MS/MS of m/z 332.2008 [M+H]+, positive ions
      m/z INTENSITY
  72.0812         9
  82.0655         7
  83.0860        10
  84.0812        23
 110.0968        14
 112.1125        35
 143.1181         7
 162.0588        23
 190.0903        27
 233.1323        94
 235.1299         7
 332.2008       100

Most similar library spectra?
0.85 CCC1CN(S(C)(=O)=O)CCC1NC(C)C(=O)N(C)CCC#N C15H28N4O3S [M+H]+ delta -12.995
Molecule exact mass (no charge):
331.1930
Formulas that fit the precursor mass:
C15H26F5NO (+0.2 ppm), C15H29N3O3S (+1.7 ppm), C12H28ClF2N5O (-4.6 ppm), C15H29F4NS (-6.5 ppm); 22 CHNOPSFCl formulas within 10 ppm
Chemical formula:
C15H29N3O3S
Telltale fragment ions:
84.0812 = tetrahydropyridinium (piperidine type)
Deduced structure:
CCC1CN(S(C)(=O)=O)CCC1NC(C)C(=O)N1CCCC1
Which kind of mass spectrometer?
Bruker timsTOF Pro 2
Energy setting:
20/40/60 eV combined
Collision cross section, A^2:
175.8
